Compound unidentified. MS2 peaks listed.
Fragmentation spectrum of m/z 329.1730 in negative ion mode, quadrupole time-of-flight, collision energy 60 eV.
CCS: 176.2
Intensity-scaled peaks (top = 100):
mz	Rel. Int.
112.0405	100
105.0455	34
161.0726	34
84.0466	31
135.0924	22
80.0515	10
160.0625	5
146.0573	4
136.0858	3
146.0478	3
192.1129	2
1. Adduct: [M-H]-
2. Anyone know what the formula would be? C16H22N6O2
3. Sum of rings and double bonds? 9
4. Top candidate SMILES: Cc1c(C2C(C(=O)N(C)Cc3ncc[nH]3)CC(=O)N2C)cnn1C
